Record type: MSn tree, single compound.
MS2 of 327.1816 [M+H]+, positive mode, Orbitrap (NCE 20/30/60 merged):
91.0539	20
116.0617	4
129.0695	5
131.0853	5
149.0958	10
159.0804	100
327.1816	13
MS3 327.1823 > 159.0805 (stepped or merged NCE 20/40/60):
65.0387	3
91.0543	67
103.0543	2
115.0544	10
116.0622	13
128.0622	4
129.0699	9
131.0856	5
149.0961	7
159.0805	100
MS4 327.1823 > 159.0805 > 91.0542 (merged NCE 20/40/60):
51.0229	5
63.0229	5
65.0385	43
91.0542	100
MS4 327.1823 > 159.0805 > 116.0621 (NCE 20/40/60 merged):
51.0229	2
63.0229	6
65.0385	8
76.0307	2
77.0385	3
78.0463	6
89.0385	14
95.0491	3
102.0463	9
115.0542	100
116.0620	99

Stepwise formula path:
C18H23N4O2+ -(C7H12N4O)-> C11H11O+ -(C4H4O)-> C7H7+
C18H23N4O2+ -(C7H12N4O)-> C11H11O+ -(C2H3O)-> C9H8+
Formula: C18H22N4O2. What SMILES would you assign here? O=C(c1ccc2c(c1)CCCC2)N1CCCCC1c1nc(=O)[nH][nH]1.
